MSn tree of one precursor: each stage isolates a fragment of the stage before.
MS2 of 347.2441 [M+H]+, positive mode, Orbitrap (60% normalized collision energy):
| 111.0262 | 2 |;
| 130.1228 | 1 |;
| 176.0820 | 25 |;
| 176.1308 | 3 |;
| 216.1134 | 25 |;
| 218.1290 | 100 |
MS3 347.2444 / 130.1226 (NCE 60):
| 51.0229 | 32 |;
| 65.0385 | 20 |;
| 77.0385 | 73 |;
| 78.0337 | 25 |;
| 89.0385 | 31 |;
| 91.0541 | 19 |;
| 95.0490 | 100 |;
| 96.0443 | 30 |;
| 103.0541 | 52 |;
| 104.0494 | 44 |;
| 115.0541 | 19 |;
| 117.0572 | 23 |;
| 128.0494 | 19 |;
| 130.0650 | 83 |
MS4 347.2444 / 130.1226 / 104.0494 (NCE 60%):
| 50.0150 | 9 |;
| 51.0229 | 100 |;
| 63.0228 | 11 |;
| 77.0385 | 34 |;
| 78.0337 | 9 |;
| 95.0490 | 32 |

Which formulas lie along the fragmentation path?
C19H31N4O2+, minus C12H15N3O gives C7H16NO+, minus H10O gives C7H6N+
Formula	C19H30N4O2
Smiles	CCC1(C)CN(C(=O)NCc2cc(C)nc(N3CCCC3)c2)CCO1
